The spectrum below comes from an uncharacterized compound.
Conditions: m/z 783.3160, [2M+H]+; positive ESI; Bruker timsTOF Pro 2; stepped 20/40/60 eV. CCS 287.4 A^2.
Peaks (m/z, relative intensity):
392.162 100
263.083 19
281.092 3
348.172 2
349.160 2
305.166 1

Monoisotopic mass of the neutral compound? 391.1532
Annotated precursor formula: C44H43N6O8+
Assigned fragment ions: 392.162 C22H22N3O4+, 263.083 C16H11N2O2+
m/z 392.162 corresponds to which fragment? C22H22N3O4+
Formula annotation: C22H21N3O4
RDBE: 14
Groups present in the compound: carboxylic acid; amide; benzene ring; piperidine
Structure, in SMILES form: Cc1ccc(-c2nnc(-c3ccc(C(=O)N4CCCCC4C(=O)O)cc3)o2)cc1
